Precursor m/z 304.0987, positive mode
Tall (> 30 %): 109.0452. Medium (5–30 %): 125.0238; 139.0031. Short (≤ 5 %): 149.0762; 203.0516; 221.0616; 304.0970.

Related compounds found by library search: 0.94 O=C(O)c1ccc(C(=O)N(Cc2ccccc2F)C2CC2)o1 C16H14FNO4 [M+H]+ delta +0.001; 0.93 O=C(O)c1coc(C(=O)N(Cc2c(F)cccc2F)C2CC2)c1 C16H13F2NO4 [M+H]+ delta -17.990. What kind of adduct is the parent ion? [M+H]+. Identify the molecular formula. C16H14FNO4. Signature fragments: 109.0452 = fluorobenzyl. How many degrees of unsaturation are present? 10. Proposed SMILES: O=C(O)c1ccc(C(=O)N(Cc2cccc(F)c2)C2CC2)o1. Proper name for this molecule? 5-{cyclopropyl[(3-fluorophenyl)methyl]carbamoyl}furan-2-carboxylic acid. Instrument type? Bruker timsTOF Pro 2. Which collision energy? 20 eV. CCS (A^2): 167.2.
